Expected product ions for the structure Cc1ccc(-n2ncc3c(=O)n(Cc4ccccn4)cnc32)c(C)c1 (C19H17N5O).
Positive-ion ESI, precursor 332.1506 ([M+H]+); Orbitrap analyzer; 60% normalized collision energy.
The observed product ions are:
# abundant (above 30% of base peak)
110.0596
# less abundant (5-30%)
65.0382; 92.0491; 214.0973
# low abundance (below 5%)
93.0570; 224.0816
